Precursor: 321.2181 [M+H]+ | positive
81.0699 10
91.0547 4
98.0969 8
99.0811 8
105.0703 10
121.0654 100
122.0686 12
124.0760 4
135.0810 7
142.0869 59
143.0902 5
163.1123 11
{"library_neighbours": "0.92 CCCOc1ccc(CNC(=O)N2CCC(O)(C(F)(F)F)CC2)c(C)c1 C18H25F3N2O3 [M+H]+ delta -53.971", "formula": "C18H28N2O3", "fragments": "163.1123 C11H15O+; 142.0869 C7H12NO2+; 121.0654 C8H9O+", "smiles": "CCCOc1ccc(CNC(=O)N2CCC(CO)CC2)c(C)c1", "instrument": "Bruker timsTOF Pro 2", "collision_energy": "40 eV", "ccs": "186.2"}
